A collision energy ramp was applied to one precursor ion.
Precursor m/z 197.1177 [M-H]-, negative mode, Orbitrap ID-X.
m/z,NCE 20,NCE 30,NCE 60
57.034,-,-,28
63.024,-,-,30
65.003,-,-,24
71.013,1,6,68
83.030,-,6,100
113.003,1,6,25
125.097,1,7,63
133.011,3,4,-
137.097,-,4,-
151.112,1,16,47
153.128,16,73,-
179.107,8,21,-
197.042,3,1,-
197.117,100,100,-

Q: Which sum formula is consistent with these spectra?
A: C11H18O3
Q: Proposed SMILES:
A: O=C(O)C1CC(O)(C2CCCCC2)C1
